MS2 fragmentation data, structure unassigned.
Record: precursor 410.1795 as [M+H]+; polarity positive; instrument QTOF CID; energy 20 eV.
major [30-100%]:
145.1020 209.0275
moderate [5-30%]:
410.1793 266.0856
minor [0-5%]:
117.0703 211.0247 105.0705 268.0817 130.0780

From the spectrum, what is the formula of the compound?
C24H27NO3S
Detected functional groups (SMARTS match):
amide, benzene ring
Annotation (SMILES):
O=S(=O)(c1ccc(C(=O)N(C2CC2)C2CC(c3ccccc3C)C2)cc1)C1CC1
Identify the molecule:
4-(cyclopropanesulfonyl)-N-cyclopropyl-N-[3-(2-methylphenyl)cyclobutyl]benzamide
